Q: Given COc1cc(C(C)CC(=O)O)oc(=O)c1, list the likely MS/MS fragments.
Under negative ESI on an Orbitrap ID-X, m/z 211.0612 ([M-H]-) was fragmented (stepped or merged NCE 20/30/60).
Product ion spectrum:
167.071 = 1000 C9H11O3-, 91.055 = 384 C7H7-, 135.045 = 337 C8H7O2-, 152.048 = 261 C8H8O3-, 211.060 = 176 C10H11O5-, 151.040 = 145 C8H7O3-, 107.050 = 105 C7H7O-, 55.019 = 104 C3H3O-, 109.029 = 59 C6H5O2-, 65.003 = 47 C4HO-, 41.003 = 38 C2HO-, 49.008 = 32 C4H-
